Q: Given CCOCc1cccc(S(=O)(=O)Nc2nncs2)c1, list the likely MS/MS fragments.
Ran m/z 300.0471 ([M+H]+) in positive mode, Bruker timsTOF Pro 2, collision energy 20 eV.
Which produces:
89.0389   0.03; 107.0496   0.03; 129.0450   0.04; 135.0808   0.08; 163.0330   0.04; 163.0872   0.02
188.0281   0.12; 189.0357   0.27; 190.0435   0.28; 205.0307   0.03; 206.0385   0.39; 235.9950   0.08
254.0055   1.00; 300.0474   0.06
